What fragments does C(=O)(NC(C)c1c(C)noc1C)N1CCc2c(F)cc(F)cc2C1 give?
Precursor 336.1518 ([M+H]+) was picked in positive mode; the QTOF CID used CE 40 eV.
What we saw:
- S (> 30 %): 82.067; 124.077; 153.052; 167.082; 178.047; 196.058
- M (5–30 %): 98.061; 125.074; 133.046; 141.052; 168.063; 170.079; 176.051; 213.084
- W (≤ 5 %): 81.059; 96.082; 127.036; 151.036; 251.100; 293.111
Ion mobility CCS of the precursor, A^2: 180.5
